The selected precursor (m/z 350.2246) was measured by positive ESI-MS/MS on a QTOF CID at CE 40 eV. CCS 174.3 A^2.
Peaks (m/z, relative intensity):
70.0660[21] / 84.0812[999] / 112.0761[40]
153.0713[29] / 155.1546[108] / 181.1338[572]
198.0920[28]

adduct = [M+H]+
formula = C19H28FN3O2
smiles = C1CN(C(=O)NCCc2ccc(F)c(OC)c2)CC1CN1CCCC1
